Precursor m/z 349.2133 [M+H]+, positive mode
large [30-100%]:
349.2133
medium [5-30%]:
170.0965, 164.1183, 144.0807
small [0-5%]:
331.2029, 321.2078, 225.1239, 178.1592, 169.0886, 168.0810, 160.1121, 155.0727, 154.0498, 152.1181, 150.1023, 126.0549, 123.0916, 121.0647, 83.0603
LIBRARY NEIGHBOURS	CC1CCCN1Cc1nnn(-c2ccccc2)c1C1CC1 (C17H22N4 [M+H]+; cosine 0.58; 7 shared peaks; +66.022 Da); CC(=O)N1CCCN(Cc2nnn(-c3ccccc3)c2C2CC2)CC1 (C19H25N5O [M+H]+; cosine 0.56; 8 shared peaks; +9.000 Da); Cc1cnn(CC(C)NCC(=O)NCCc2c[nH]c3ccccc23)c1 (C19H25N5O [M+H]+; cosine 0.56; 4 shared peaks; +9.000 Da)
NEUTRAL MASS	348.2062
FORMULA	C20H24N6
GROUPS	tertiary amine; benzene ring; pyrrolidine; imidazole
SMILES	c1(CN2CCC(c3nccn3C)C2)nnn(-c2ccccc2)c1C1CC1
INSTRUMENT	Orbitrap ID-X
COLLISION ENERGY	NCE 20%
